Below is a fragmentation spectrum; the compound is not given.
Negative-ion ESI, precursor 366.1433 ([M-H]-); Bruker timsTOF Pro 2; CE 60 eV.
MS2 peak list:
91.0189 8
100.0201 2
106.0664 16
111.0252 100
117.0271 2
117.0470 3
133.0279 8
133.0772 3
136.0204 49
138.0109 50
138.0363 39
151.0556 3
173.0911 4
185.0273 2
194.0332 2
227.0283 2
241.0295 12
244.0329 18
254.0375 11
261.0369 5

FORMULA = C18H20F3N3O2
SMILES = CC(C)Cn1ncc(C(=O)NC2CCOc3c(F)cccc32)c1C(F)F
